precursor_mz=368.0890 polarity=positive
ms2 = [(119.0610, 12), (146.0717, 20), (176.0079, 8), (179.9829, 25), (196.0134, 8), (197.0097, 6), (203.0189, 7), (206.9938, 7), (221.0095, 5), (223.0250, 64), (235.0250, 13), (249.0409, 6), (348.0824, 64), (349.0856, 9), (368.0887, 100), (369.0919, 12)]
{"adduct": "[M+H]+", "candidate_formulas": "C16H13ClF3N5 (+1.5 ppm), C10H18ClN7O4S (-3.3 ppm), C15H17N3O6S (-5.7 ppm), C13H11F2N7O4 (-6.4 ppm), C12H18FN3O7S (-8.8 ppm); 130 CHNOPSFCl formulas within 10 ppm", "formula": "C16H13ClF3N5", "smiles": "N#Cc1ccc(N2CCN(c3ncc(C(F)(F)F)cc3Cl)CC2)cn1", "instrument": "Bruker timsTOF Pro 2", "collision_energy": "20/40/60 eV combined", "ccs": "189.0"}
